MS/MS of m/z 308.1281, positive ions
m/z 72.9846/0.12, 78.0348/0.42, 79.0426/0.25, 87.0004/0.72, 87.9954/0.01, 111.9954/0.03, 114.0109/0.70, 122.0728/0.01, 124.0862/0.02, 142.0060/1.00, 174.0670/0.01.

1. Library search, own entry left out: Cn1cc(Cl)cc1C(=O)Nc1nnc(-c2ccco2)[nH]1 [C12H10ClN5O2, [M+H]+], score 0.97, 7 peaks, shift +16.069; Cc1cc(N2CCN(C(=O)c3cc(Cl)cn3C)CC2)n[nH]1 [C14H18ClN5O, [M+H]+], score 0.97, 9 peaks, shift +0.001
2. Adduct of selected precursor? [M+H]+
3. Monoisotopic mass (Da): 307.1200
4. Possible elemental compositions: C9H15F2N7O3 (+1.2 ppm), C6H20Cl2FN9 (+1.8 ppm), C12H17N7OS (-2.3 ppm), C14H18ClN5O (+2.7 ppm); 37 CHNOPSFCl formulas within 10 ppm
5. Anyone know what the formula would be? C14H18ClN5O
6. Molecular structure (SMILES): Cn1cc(N2CCN(C(=O)c3cc(Cl)cn3C)CC2)cn1
7. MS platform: Bruker timsTOF Pro 2
8. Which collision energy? 60 eV
